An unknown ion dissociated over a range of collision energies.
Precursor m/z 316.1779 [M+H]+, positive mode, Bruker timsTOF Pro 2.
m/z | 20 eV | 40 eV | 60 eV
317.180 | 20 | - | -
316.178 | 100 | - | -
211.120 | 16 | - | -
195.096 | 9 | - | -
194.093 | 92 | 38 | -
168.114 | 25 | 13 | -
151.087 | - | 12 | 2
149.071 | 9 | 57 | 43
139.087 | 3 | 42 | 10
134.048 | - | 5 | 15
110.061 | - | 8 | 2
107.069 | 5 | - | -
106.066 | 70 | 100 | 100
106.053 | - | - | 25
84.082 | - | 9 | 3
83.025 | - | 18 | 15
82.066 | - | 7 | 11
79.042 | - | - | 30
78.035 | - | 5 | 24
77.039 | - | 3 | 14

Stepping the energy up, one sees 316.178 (C16H22N5O2+) lose its lead to 106.066 (C7H8N+).
Q: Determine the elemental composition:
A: C16H21N5O2
Q: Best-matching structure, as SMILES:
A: c1cncc(C(C)NC(=O)N2CCCC(c3nc(C)no3)C2)c1
